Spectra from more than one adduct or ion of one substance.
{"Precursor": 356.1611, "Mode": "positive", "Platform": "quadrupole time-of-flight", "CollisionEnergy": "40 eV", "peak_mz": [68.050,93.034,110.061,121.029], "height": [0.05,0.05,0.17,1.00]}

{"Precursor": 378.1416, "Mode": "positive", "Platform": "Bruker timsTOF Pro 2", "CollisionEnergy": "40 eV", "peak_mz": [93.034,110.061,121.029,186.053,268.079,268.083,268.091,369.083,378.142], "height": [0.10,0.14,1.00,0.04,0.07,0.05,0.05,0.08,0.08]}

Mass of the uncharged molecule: 355.1538 from 356.1611 as [M+H]+; 355.1524 from 378.1416 as [M+Na]+.
formula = C19H21N3O4
fragments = from the [M+Na]+ precursor, 186.053 C9H9NNaO2+; 121.029 C7H5O2+; 110.061 C6H8NO+; 93.034 C6H5O+
smiles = Cc1cc(CN(C)C(=O)c2ccc(OCc3c(C)noc3C)cc2)no1
